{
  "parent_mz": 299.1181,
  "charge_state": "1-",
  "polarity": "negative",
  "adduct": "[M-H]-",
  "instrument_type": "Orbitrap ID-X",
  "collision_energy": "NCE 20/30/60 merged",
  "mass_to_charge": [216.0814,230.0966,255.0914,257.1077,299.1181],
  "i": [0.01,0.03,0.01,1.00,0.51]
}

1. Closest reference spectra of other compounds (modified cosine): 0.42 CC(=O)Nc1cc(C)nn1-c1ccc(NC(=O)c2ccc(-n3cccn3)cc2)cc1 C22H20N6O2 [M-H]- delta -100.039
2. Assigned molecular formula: C20H16N2O
3. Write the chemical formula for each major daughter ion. 257.1077 C18H13N2-
4. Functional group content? amide, benzene ring, indole
5. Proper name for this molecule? GeA-69
6. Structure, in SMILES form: c1cccc2[nH]c3c(-c4ccccc4NC(C)=O)cccc3c12
